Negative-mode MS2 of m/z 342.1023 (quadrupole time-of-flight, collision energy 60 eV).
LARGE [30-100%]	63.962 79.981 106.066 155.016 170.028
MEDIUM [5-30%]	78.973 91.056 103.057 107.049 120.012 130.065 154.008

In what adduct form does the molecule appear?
[M-H]-
Calculate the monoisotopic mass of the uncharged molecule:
343.1090
Q: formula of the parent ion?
C15H20NO6S-
Annotate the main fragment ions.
170.028 C7H8NO2S-, 155.016 C7H7O2S-, 107.049 C7H7O-, 106.066 C7H8N-, 91.056 C7H7-, 79.981 H2NO2S-, 78.973 HNO2S-, 63.962 O2S-
Formula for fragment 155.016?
C7H7O2S-
Single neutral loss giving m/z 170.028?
C8H12O4
Formula:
C15H21NO6S
How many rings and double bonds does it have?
6
Substructures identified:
carboxylic acid; sulfonamide; benzene ring
Resolved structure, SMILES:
Cc1cccc(S(=O)(=O)NC(C)COC2CCOC2)c1C(=O)O
